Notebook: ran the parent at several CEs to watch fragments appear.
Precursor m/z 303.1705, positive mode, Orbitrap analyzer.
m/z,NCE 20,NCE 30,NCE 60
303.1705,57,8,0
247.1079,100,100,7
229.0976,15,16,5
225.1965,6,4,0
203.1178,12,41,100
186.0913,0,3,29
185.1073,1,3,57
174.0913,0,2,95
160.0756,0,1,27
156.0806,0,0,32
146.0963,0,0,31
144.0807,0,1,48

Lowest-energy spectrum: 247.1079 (C13H15N2O3+) on top. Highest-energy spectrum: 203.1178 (C12H15N2O+) on top.
{"adduct": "[M+H]+", "formula": "C17H22N2O3", "smiles": "CC(C)(C)OC(=O)N1CCC2(CC1)Cc1ncccc1C2=O"}
